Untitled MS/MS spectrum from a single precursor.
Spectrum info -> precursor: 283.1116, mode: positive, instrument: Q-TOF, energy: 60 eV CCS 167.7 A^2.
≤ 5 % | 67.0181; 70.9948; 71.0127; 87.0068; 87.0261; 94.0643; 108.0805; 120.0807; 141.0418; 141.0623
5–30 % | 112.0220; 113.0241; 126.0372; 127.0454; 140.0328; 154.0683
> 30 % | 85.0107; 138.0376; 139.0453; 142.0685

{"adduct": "[M+H]+", "fragments": "154.0683 C8H12NS+; 142.0685 C7H12NS+; 140.0328 C6H6NO3+; 139.0453 C7H9NS+; 138.0376 C7H8NS+; 127.0454 C6H9NS+; 126.0372 C6H8NS+; 112.0220 C5H6NS+", "formula": "C13H18N2O3S", "smiles": "CC(C)c1nc(CCNC(=O)C2CC2C(=O)O)cs1", "name": "2-({2-[2-(propan-2-yl)-1,3-thiazol-4-yl]ethyl}carbamoyl)cyclopropane-1-carboxylic acid"}
